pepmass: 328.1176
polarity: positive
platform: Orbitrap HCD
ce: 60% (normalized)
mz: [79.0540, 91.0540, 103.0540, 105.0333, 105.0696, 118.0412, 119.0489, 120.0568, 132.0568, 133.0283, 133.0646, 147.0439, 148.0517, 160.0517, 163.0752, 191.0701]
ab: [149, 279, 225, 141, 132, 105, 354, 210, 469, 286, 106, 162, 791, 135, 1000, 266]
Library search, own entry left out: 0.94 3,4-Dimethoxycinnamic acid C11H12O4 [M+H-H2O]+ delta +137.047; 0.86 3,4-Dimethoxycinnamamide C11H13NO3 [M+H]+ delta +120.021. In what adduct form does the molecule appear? [M+H]+. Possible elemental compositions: C10H21N3O7S (+0.9 ppm), C18H17NO5 (-1.1 ppm), C9H19FN5O5P (-1.4 ppm), C13H20F3NO3S (-3.9 ppm), C11H14F5N5O (-4.7 ppm); 26 CHNOPSFCl formulas within 5 ppm. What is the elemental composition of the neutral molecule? C18H17NO5. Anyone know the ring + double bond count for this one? 11. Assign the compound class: Cinnamic acid amides. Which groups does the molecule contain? carboxylic acid; amide; methoxy; benzene ring. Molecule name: tranilast. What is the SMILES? COc1ccc(C=CC(=O)Nc2ccccc2C(=O)O)cc1OC.
